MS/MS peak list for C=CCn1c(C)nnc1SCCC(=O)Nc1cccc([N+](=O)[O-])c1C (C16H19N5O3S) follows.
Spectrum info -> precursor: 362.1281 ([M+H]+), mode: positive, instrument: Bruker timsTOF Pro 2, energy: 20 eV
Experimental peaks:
strong, 30-100% | 156.0599 [C6H10N3S+], 210.0705 [C9H12N3OS+]
medium, 5-30% | 212.0670
weak, 0-5% | 158.0560, 207.0773 [C10H11N2O3+], 362.1274 [C16H20N5O3S+]
Ion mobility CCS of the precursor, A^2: 183.4
